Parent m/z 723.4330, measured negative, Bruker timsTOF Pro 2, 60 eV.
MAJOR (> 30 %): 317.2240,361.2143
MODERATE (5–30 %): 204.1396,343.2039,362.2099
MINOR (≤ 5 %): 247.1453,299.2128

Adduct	[2M-H]-
Formula	C20H30N2O4
Fragments	361.2143 C20H29N2O4-, 343.2039 C20H27N2O3-, 317.2240 C19H29N2O2-, 247.1453 C14H19N2O2-, 204.1396 C13H18NO-
Smiles	CC1CN(Cc2ccc(C(=O)NC(C)(C)CCC(=O)O)cc2)CC(C)O1
